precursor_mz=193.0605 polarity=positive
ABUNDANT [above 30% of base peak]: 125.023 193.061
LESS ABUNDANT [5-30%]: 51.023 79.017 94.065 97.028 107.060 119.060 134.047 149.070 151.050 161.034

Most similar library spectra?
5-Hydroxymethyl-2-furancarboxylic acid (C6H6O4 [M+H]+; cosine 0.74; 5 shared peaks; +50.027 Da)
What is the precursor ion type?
[M+H]+
Candidate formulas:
C7H10F2N2S (-0.3 ppm), C9H8N2O3 (-1.4 ppm)
Top-ranked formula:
C9H8N2O3
Fragment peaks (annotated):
161.034 C8H5N2O2+, 151.050 C7H7N2O2+, 149.070 C8H9N2O+, 134.047 C7H6N2O+, 119.060 C7H7N2+, 107.060 C6H7N2+
Parent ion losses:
CO2 (carbon dioxide) to 149.070
Write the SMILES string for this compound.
C(=O)(O)c1ccc2c(c1)[nH]c(=O)n2C
Instrument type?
Orbitrap ID-X
Energy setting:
NCE 20/45/60 merged
